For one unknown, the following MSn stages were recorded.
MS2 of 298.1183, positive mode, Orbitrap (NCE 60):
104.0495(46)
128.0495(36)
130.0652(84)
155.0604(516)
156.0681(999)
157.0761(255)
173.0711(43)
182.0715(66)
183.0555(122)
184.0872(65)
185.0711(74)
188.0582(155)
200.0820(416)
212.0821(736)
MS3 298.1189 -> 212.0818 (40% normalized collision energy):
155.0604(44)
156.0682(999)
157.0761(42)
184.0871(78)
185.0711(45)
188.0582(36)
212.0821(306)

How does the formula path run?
C16H16N3O3+ -(C4H6O2)-> C12H10N3O+
- Precursor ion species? [M+H]+
- Which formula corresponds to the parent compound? C16H15N3O3
- What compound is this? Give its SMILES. O=C(NCC1(C(=O)O)CC1)c1ccc(-c2ccccn2)nc1
